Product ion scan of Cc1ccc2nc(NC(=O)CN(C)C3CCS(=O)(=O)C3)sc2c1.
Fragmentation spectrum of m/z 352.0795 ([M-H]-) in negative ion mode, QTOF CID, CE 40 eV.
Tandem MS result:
strong (>30%): 163.033
medium (5-30%): 148.022 234.071 260.086
weak (<5%): 78.986 136.022 162.026
